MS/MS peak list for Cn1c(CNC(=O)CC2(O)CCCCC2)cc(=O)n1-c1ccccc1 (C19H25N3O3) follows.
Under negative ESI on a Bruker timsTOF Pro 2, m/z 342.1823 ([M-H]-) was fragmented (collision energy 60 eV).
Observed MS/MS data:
ABUNDANT [above 30% of base peak]: 92.051, 119.062, 161.073. LESS ABUNDANT [5-30%]: 81.047, 82.032, 98.062, 109.040, 110.049, 116.051, 117.047, 159.055, 186.064. LOW ABUNDANCE [below 5%]: 84.044, 95.039, 107.060, 117.043, 131.056, 132.043, 151.051.
CCS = 187.9
